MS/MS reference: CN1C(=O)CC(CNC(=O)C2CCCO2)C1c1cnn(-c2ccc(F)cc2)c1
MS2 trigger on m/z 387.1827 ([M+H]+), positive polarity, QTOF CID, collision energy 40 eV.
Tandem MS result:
Big peaks: 272.120 [C15H15FN3O+], 241.078 [C14H10FN2O+], 215.099 [C13H12FN2+], 213.083 [C13H10FN2+], 201.083 [C12H10FN2+], 110.061
Mid-size peaks: 260.120 [C14H15FN3O+], 244.125 [C14H15FN3+], 229.078 [C13H10FN2O+], 203.098 [C12H12FN2+], 200.075 [C12H9FN2+], 199.069, 198.072 [C13H9FN+], 188.088, 186.071 [C12H9FN+], 175.068 [C10H8FN2+]
Small peaks: 258.104 [C14H13FN3O+], 111.048, 104.050, 94.066
Collision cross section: 199.8
